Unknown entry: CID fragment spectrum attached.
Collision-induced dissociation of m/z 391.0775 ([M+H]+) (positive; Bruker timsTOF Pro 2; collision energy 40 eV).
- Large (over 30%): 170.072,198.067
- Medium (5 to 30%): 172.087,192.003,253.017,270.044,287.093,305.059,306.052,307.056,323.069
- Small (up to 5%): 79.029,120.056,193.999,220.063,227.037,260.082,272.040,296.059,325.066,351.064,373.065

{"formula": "C18H13ClF2N4O2", "groups": "amide; aniline nitrogen; benzene ring; pyrimidine; aryl chloride", "name": "N-[4-chloro-3-(difluoromethoxy)phenyl]-3-[(pyrimidin-2-yl)amino]benzamide", "smiles": "O=C(Nc1ccc(Cl)c(OC(F)F)c1)c1cccc(Nc2ncccn2)c1"}
